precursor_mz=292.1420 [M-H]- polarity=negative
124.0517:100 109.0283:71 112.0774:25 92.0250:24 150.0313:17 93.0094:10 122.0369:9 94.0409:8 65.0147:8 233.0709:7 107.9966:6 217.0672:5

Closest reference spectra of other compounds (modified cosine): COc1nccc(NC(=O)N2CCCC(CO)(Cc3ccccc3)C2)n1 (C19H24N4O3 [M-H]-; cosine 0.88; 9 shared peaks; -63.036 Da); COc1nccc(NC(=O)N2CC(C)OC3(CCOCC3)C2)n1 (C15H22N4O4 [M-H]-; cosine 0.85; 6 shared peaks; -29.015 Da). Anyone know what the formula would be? C13H19N5O3. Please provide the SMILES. COc1nccc(NC(=O)N2CCNC(=O)C2C(C)C)n1. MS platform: Bruker timsTOF Pro 2. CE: 60 eV. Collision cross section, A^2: 171.6.
